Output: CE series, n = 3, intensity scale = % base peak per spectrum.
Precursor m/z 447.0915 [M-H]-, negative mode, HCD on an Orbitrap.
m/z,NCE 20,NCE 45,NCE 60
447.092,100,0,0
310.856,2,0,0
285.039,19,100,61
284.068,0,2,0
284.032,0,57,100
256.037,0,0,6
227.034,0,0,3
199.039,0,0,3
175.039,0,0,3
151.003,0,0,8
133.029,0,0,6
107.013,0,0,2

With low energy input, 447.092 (C21H19O11-) is the prominent product ion; with high energy input, 284.032 (C15H8O6-) is.
Q: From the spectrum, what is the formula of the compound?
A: C21H20O11
Q: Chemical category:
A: Phenylpropanoids and polyketides > Flavonoids > Flavonoid glycosides
Q: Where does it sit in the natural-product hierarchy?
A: Shikimates and Phenylpropanoids; Flavonoids; Flavones
Q: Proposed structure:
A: O=c1cc(-c2ccc(O)c(O)c2)oc2cc(OC3OC(CO)C(O)C(O)C3O)cc(O)c12
Q: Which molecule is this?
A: Cynaroside
